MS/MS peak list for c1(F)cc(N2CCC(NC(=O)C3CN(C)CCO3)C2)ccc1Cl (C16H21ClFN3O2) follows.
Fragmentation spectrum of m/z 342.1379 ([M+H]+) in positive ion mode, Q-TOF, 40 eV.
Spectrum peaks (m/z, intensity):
70.065:15[C4H8N+] 72.081:8[C4H10N+] 100.076:100[C5H10NO+] 156.002:4[C7H4ClFN+] 158.017:2[C7H6ClFN+] 196.033:3[C10H8ClFN+] 198.049:13[C10H10ClFN+] 342.137:3[C16H22ClFN3O2+]
CCS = 182.2
